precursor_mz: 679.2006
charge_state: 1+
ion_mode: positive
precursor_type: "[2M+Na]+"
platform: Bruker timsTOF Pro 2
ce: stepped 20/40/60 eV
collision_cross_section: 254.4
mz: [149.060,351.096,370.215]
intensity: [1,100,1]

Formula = C17H16N2O5
Fragments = 351.096 C17H16N2NaO5+
Rdbe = 11
Smiles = COC(=O)c1ccc(C(=O)NCc2cccc3c2OCCO3)nc1
Name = methyl 6-{[(2,3-dihydro-1,4-benzodioxin-5-yl)methyl]carbamoyl}pyridine-3-carboxylate
